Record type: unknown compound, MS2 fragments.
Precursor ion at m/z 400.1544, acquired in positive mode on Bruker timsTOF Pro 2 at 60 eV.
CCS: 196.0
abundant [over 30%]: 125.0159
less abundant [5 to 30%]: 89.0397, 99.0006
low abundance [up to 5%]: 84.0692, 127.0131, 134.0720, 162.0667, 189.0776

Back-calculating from [M+H]+, 400.1544 - 1.0073 yields a neutral mass of 399.1471 Da.
Elemental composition C20H22ClN5O2 (+2.3 ppm, RDBE 12), picked from 116 formulas within 10 ppm.
Reading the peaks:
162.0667 C8H8N3O+, loss of C12H15ClN2O
134.0720 C7H8N3+, loss of C13H15ClN2O2
125.0159 C7H6Cl+, loss of C13H17N5O2; chlorobenzyl
89.0397 C7H5+, loss of C13H18ClN5O2
84.0692 C4H8N2+, loss of C16H15ClN3O2
Each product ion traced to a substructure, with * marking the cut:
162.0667 *c1cc(C)nc2c1c(=O)[nH]n2C
125.0159 *Cc1ccc(Cl)cc1
89.0397 *Cc1ccc(*)cc1
84.0692 *N1CCN(*)CC1
Solution: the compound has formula C20H22ClN5O2 and SMILES Cc1cc(C(=O)N2CCN(Cc3ccc(Cl)cc3)CC2)c2c(=O)[nH]n(C)c2n1.
